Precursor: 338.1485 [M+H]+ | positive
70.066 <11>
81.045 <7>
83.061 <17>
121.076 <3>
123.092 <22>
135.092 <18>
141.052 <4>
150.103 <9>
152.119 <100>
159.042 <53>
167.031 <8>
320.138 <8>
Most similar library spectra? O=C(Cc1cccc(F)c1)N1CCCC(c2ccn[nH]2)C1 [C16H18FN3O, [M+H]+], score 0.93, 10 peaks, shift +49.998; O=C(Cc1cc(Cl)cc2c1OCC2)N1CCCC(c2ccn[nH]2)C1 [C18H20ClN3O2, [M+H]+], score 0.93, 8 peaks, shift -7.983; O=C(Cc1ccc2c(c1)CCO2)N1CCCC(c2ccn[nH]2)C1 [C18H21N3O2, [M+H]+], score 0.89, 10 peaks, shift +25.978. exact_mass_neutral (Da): 337.1402. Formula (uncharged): C17H18F3N3O. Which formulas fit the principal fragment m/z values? 159.042 C8H6F3+; 83.061 C4H7N2+; 70.066 C4H8N+. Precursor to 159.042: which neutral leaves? C9H13N3O. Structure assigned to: 1-[3-(1H-pyrazol-5-yl)piperidin-1-yl]-2-[4-(trifluoromethyl)phenyl]ethan-1-one. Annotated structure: O=C(Cc1ccc(C(F)(F)F)cc1)N1CCCC(c2ccn[nH]2)C1. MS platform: Bruker timsTOF Pro 2. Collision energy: 40 eV. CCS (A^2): 171.3.
